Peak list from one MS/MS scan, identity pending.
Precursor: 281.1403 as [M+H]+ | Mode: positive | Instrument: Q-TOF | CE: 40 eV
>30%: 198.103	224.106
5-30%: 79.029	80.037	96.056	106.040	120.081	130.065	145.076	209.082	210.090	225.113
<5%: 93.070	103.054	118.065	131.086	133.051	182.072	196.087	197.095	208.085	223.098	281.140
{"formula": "C16H16N4O", "smiles": "CCC(=O)Nc1c(-c2ccc(C)cc2)nc2ncccn12"}
